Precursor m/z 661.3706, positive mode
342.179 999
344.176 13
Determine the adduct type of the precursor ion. [2M+Na]+. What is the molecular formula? C17H25N3O3. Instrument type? Bruker timsTOF Pro 2. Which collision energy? 40 eV. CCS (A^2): 245.3.
